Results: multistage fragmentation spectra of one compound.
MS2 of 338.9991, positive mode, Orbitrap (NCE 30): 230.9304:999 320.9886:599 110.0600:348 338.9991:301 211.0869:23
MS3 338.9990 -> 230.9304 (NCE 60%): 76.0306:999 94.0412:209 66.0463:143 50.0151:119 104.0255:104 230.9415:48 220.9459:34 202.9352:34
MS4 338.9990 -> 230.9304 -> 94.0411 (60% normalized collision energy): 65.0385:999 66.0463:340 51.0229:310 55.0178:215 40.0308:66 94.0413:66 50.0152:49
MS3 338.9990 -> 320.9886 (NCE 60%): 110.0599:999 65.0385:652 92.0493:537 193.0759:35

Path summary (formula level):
C13H12IN2O+ -(C6H8N2)-> C7H4IO+
C13H12IN2O+ -(H2O)-> C13H10IN2+
ADDUCT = [M+H]+
FORMULA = C13H11IN2O
SMILES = Cc1cccnc1NC(=O)c1ccccc1I
